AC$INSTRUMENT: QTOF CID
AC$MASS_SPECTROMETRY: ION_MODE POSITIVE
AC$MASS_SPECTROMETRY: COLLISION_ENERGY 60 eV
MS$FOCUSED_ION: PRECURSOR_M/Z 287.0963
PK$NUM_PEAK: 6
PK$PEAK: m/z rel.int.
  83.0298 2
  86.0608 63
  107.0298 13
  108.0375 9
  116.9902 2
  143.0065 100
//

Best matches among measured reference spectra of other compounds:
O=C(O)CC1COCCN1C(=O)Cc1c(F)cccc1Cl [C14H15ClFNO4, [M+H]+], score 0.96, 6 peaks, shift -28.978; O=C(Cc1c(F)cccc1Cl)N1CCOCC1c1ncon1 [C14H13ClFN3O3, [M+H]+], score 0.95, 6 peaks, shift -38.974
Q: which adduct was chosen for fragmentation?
[M+H]+
From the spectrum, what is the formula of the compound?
C13H16ClFN2O2
Parent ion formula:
C13H17ClFN2O2+
Which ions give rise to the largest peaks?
143.0065 C7H5ClF+, 108.0375 C7H5F+, 107.0298 C7H4F+, 86.0608 C4H8NO+
Tentative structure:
CN(Cc1ccc(F)cc1Cl)C(=O)C1COCCN1
